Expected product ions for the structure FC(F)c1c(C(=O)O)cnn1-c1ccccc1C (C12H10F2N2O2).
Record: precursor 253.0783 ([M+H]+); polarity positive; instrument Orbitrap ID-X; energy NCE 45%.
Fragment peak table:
Dominant, > 30 %	91.054; 169.076
Intermediate, 5–30 %	185.071; 123.019; 157.076; 142.065; 189.082; 145.021; 65.038; 130.065; 213.066
